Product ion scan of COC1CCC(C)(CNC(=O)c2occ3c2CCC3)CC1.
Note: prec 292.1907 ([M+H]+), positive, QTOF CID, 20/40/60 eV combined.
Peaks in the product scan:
m/e & Relative intensity \\
77.0401 & 6 \\
79.0554 & 2 \\
109.1018 & 4 \\
135.0451 & 100 \\
152.0717 & 15 \\
164.0713 & 18 \\
260.1653 & 66 \\
292.1916 & 16 \\
Collision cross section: 170.6
